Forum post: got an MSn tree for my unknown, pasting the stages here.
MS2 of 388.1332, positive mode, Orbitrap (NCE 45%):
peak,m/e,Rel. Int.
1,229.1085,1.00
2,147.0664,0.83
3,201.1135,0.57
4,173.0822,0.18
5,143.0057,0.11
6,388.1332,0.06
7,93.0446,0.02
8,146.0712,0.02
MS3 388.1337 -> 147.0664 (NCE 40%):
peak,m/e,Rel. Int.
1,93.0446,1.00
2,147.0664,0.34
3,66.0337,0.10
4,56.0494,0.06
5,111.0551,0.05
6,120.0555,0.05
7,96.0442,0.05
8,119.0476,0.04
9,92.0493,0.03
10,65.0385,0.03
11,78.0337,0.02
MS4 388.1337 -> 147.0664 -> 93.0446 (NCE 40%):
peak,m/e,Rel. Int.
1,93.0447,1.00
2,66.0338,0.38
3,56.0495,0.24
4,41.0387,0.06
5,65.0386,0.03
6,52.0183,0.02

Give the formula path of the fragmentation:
C19H20ClFN5O+ -(C12H13ClFNO)-> C7H7N4+ -(C2H2N2)-> C5H5N2+
1. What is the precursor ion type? [M+H]+
2. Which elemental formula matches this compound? C19H19ClFN5O
3. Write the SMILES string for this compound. O=C(NCc1ccc(F)c(Cl)c1)C1CCN(c2nnc3ccccn23)CC1
4. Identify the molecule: N-[(3-CHLORO-4-FLUOROPHENYL)METHYL]-1-{[1,2,4]TRIAZOLO[4,3-A]PYRIDIN-3-YL}PIPERIDINE-4-CARBOXAMIDE
